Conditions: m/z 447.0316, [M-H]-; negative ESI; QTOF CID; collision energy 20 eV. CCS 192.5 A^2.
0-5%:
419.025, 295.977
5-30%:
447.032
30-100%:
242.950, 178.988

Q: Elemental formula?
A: C17H13ClF4N4O2S
Q: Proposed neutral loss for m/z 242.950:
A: C10H9FN4
Q: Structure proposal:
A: Cc1c(NS(=O)(=O)c2ccc(Cl)cc2C(F)(F)F)nnn1Cc1ccccc1F
